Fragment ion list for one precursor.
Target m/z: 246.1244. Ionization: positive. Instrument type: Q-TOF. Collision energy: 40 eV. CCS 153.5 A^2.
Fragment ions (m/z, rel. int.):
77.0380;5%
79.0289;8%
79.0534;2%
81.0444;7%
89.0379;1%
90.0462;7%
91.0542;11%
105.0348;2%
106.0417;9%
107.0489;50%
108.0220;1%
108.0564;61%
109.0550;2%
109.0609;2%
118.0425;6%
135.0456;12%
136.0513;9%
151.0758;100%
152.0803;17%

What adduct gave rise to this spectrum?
[M+H]+
Ion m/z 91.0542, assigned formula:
C7H7+
Signature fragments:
107.0489 = hydroxybenzyl; 91.0542 = benzyl/tropylium; 77.0380 = phenyl
Molecular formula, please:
C13H15N3O2
IHD?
8
Which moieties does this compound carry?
methoxy; aniline nitrogen; benzene ring; pyrimidine
Annotated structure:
c1(CNc2ncccn2)ccc(OC)c(OC)c1
